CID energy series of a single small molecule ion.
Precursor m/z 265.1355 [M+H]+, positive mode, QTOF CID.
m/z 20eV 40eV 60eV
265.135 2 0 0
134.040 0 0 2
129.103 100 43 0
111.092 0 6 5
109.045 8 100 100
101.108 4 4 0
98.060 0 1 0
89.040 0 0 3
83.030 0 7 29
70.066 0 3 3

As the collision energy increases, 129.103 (C6H13N2O+) gives way to 109.045 (C7H6F+) as the dominant ion.
What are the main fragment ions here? 129.103 C6H13N2O+, 109.045 C7H6F+. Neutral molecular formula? C14H17FN2O2. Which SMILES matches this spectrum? CN1CCC(N(C)C(=O)Cc2cccc(F)c2)C1=O.
